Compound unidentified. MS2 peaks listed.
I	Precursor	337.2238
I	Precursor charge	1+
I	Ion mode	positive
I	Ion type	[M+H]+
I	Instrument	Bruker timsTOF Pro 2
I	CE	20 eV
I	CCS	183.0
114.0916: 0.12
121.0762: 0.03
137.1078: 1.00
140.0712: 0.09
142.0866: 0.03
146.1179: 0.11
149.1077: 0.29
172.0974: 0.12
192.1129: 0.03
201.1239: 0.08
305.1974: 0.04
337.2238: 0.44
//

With [M+H]+ as the ion type, we get M = 337.2238 - 1.0073 = 336.2165.
Within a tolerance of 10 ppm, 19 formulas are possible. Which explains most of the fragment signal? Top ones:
C17H28N4O3 +1.1 ppm, 100%
C11H29N8O2P +4.2 ppm, 84%
C13H24N10O +9.1 ppm, 78%
Fragment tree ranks C17H28N4O3 first (+1.1 ppm, RDBE 6).
Assigned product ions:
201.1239 C9H17N2O3+, loss of C8H12N2
172.0974 C8H14NO3+, loss of C9H15N3
149.1077 C9H13N2+, loss of C8H16N2O3
146.1179 C7H16NO2+, loss of C10H13N3O
140.0712 C7H10NO2+, loss of C10H19N3O
137.1078 C8H13N2+, loss of C9H16N2O3
114.0916 C6H12NO+, loss of C11H17N3O2
Product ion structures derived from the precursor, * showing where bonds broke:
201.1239 *CNC(=O)N1CCCC(CO)(OC)C1
172.0974 *C(=O)N1CCCC(CO)(OC)C1
149.1077 *Cc1c(C2CCC2)cnn1C
146.1179 *N1CCCC(CO)(OC)C1
Assigned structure COC1(CO)CCCN(C(=O)NCc2c(C3CCC3)cnn2C)C1; molecular formula C17H28N4O3.
